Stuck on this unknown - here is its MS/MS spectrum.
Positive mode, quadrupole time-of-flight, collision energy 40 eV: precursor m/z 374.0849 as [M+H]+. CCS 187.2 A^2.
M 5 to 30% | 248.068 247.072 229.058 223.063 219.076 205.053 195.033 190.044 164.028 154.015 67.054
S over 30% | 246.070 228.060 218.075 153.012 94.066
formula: C17H16ClN5OS
smiles: O=C(Nc1ccc(Cl)cn1)C1CCCN(c2ncnc3sccc23)C1
